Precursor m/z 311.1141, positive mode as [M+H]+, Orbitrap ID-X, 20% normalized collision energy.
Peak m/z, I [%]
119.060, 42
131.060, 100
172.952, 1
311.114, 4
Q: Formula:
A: C16H14N4O3
Q: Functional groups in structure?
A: urea, benzene ring, pyridine, pyrazole
Q: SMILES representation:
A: O1COc2cc(NC(=O)NCc3cnn4ccccc34)ccc21
